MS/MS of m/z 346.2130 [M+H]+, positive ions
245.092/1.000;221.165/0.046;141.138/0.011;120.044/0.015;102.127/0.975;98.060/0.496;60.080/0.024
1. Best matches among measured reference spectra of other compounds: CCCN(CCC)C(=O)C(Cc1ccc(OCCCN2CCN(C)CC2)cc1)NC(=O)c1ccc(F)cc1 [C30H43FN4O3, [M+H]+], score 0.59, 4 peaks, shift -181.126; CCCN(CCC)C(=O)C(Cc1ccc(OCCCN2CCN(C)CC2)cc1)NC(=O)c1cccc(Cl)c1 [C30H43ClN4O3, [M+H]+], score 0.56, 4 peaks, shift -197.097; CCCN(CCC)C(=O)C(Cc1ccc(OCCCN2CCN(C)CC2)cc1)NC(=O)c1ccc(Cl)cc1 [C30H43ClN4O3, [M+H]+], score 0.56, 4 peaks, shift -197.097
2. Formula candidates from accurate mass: C10H29FN7O3P (+1.1 ppm), C19H27N3O3 (+1.4 ppm), C17H32NO4P (-3.4 ppm); 15 CHNOPSFCl formulas within 5 ppm
3. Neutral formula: C19H27N3O3
4. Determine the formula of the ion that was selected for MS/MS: C19H28N3O3+
5. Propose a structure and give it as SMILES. CCCN(C(=O)c1ccccc1NC(=O)C1CCCC(=O)N1)C(C)C
6. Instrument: Orbitrap ID-X
7. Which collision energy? NCE 20%
